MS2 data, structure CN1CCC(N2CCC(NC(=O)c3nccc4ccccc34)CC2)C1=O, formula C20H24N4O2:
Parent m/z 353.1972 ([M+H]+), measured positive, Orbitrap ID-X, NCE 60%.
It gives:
(127.087, 100) <C6H11N2O+>; (99.092, 96) <C5H11N2+>; (58.065, 76) <C3H8N+>; (110.096, 74) <C7H12N+>; (44.050, 41) <C2H6N+>; (146.060, 25) <C9H8NO+>; (55.054, 20) <C4H7+>; (83.073, 18) <C5H9N+>
